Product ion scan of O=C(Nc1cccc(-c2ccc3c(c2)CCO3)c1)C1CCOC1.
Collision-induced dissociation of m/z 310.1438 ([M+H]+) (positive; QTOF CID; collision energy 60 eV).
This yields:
strong (>30%): 167.0858 [C13H11+] 165.0703 [C13H9+] 152.0623 [C12H8+]
medium (5-30%): 195.0805 [C14H11O+] 194.0731 [C14H10O+] 178.0773 [C14H10+] 177.0687 [C14H9+] 176.0627 [C14H8+] 151.0547 [C12H7+] 139.0553 [C11H7+]
